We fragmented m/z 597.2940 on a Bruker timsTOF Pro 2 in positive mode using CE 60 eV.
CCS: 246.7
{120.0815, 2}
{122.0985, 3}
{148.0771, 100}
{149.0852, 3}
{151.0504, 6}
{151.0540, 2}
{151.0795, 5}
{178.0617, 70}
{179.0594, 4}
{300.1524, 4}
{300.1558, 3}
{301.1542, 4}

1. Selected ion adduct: [2M+H]+
2. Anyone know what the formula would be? C16H18N4O2
3. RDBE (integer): 10
4. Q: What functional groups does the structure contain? amide; aniline nitrogen; benzene ring; pyrimidine
5. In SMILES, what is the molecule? CN(C)c1ccc(C(=O)N2CCc3nc[nH]c(=O)c3C2)cc1
